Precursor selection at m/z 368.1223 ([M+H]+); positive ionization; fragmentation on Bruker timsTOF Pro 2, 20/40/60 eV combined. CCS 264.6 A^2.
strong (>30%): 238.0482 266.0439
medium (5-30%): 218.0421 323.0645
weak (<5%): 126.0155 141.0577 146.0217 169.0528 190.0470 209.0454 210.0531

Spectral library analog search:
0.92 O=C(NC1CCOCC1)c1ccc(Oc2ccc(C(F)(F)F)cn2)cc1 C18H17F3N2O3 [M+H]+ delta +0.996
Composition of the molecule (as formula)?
C17H16F3N3O3
Loss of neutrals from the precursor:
C2H7N (dimethylamine or ethylamine) to 323.0645
Structural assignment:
CN(C)C(=O)CNC(=O)c1ccc(Oc2ccc(C(F)(F)F)cn2)cc1
Can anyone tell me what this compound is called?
N,N-dimethyl-2-[(4-{[5-(trifluoromethyl)pyridin-2-yl]oxy}phenyl)formamido]acetamide
